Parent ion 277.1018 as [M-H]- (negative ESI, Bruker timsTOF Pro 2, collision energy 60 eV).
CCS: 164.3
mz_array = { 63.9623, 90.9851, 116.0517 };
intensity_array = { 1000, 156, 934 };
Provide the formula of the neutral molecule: C14H18N2O2S. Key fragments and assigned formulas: 116.0517 C8H6N-, 90.9851 C2H3O2S-, 63.9623 O2S-. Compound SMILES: N#Cc1ccccc1CS(=O)(=O)NC1CCCCC1.
